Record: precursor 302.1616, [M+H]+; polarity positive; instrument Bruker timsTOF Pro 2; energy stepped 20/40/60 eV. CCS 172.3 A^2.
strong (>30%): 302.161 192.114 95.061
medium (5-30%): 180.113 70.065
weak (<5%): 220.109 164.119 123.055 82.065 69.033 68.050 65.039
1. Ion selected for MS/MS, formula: C15H20N5O2+
2. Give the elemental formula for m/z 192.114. C10H14N3O+
3. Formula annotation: C15H19N5O2
4. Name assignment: 1-[2-(5-cyclopropyl-1,2,4-oxadiazol-3-yl)pyrrolidin-1-yl]-2-(4-methyl-1H-pyrazol-1-yl)ethan-1-one
5. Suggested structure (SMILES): C1CC(c2noc(C3CC3)n2)N(C(=O)Cn2cc(C)cn2)C1
